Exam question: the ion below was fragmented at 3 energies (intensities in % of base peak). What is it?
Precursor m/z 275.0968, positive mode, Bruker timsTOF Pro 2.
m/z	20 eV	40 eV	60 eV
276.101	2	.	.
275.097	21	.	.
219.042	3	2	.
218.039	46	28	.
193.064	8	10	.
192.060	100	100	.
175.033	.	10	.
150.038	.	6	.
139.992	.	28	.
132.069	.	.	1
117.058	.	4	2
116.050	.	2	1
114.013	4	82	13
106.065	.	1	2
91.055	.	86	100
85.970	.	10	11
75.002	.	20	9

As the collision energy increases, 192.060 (C9H10N3S+) gives way to 91.055 (C7H7+) as the dominant ion.
Precursor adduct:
[M+H]+
Interpreted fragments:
218.039 C10H8N3OS+; 192.060 C9H10N3S+; 139.992 C4H2N3OS+; 114.013 C3H4N3S+; 91.055 C7H7+
Determine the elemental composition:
C13H14N4OS
Assigned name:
1-(5-benzyl-1,3,4-thiadiazol-2-yl)-3-cyclopropylurea
Molecular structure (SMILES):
O=C(Nc1nnc(Cc2ccccc2)s1)NC1CC1
